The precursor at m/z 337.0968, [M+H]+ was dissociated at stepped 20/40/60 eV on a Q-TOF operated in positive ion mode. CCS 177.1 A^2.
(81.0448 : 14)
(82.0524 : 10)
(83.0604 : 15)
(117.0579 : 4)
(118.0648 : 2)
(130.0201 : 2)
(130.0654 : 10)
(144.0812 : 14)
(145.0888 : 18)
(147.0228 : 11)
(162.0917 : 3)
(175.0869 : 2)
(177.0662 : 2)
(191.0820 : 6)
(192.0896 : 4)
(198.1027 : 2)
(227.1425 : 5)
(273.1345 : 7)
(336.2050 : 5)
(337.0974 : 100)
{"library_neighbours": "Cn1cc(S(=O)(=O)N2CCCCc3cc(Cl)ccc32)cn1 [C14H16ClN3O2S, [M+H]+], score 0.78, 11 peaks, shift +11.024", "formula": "C14H16N4O4S", "fragments": "145.0888 C10H11N+, 144.0812 C10H10N+, 83.0604 C4H7N2+, 82.0524 C4H6N2+, 81.0448 C4H5N2+", "rdbe": "9", "groups": "aniline nitrogen, nitro, sulfonamide, benzene ring, pyrazole", "name": "1-[(1-methyl-1H-pyrazol-5-yl)sulfonyl]-7-nitro-2,3,4,5-tetrahydro-1H-1-benzazepine", "smiles": "n1ccc(S(=O)(=O)N2CCCCc3cc([N+](=O)[O-])ccc32)n1C"}
